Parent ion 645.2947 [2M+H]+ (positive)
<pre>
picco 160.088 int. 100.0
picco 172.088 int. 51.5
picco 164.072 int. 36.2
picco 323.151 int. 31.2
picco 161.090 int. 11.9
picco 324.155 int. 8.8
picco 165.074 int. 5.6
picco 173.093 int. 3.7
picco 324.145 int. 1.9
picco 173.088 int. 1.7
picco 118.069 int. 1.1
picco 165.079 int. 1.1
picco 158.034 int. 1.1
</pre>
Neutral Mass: 322.1430
Formula: C18H18N4O2
Precursor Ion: C36H37N8O4+
Groups: aniline nitrogen, benzene ring
Smiles: Cn1c(CNc2cccc3c2OCCO3)nnc1-c1ccccc1
Instrument: Bruker timsTOF Pro 2
Collision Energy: 60 eV
Ccs: 252.4
